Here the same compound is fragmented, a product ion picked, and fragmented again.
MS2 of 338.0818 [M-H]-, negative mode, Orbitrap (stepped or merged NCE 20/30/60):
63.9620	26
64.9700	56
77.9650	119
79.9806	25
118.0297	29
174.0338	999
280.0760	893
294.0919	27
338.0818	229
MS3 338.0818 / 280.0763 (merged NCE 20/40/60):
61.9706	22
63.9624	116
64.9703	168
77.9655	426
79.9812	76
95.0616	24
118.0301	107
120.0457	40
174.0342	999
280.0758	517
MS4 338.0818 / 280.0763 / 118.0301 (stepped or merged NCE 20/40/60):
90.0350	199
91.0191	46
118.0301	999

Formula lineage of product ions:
C14H16N3O5S-, minus C2H2O2 gives C12H14N3O3S-, minus C5H10N2O2S gives C7H4NO-
Which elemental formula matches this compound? C14H17N3O5S. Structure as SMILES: Cc1cnn(C)c1S(=O)(=O)NCc1cccc(OCC(=O)O)c1.
